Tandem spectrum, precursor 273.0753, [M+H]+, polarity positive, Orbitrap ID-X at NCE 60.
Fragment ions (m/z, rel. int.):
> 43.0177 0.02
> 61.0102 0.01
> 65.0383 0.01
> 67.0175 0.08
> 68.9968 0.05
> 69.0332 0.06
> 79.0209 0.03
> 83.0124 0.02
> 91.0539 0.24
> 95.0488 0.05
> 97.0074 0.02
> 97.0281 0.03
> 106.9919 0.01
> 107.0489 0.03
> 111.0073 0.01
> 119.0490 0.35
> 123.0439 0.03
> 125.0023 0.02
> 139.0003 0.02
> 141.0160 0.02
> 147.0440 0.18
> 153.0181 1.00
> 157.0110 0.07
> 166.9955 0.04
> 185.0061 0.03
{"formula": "C15H12O5", "smiles": "O=C(C=Cc1ccc(O)cc1)c1c(O)cc(O)cc1O", "name": "naringenin chalcone", "reported_from": "Streptomyces venezuelae, Salvia xalapensis and 11 more"}
